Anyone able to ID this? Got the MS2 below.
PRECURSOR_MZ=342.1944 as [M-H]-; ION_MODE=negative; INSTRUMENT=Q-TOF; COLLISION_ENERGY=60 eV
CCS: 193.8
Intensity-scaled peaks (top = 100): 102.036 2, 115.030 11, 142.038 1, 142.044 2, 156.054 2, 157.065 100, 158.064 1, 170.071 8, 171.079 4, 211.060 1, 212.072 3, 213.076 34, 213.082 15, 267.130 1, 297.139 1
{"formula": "C18H25N5O2", "smiles": "N(C)(C)C1(CNC(=O)c2cccc(-c3n[nH]c(C)n3)c2)CCOCC1", "name": "N-{[4-(dimethylamino)oxan-4-yl]methyl}-3-(5-methyl-1H-1,2,4-triazol-3-yl)benzamide"}
